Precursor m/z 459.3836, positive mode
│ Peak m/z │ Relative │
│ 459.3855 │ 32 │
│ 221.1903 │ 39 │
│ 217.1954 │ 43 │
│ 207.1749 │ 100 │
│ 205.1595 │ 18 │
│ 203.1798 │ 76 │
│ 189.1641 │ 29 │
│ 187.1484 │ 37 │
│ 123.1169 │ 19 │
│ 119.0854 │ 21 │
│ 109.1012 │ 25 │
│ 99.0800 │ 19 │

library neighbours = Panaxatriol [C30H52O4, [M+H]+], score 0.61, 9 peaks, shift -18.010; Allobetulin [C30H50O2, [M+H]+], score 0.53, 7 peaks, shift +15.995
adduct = [M+H-H2O]+
candidate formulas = C30H52O4 (+0.7 ppm), C28H57FS2 (-3.5 ppm), C28H49FN4O (-4.5 ppm); 12 CHNOPSFCl formulas within 5 ppm
formula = C30H52O4
fragments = 217.1954 C16H25+; 207.1749 C14H23O+; 203.1798 C15H23+
np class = Terpenoids; Triterpenoids
smiles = CC(C)=CCCC(C)(O)C1CCC2(C)C1C(O)CC1C3(C)CCC(O)C(C)(C)C3C(O)CC12C
name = Protopanaxatriol
main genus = Panax
instrument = Orbitrap ID-X
collision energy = NCE 20
